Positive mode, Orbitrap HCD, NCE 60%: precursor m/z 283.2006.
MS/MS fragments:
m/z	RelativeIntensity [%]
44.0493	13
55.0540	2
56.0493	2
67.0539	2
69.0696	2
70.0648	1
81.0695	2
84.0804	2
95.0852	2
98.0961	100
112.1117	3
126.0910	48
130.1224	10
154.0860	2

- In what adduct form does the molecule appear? [M+H]+
- what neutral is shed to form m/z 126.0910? C8H15NO2
- Composition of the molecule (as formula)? C15H26N2O3
- Functional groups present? amide; lactam; alcohol; piperidine
- What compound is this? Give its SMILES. O=C1CCCCCN1CC(=O)N1CCCCC1CCO
